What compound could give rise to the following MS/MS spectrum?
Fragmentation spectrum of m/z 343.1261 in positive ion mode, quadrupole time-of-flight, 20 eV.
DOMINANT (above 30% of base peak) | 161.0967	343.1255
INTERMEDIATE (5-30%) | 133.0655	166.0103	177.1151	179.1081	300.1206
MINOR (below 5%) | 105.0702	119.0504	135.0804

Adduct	[M+H]+
Neutral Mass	342.1180
Precursor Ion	C19H17F2N2O2+
Fragments	300.1206 C18H16F2NO+; 177.1151 C11H15NO+; 166.0103 C8H2F2NO+; 135.0804 C9H11O+; 105.0702 C8H9+
Neutral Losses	CHNO (isocyanic acid) to 300.1206
Formula	C19H16F2N2O2
Rdbe	12
Groups	amide, nitrile, benzene ring, aryl fluoride
Smiles	CCOc1ccc(C2CC2NC(=O)c2c(F)cc(C#N)cc2F)cc1
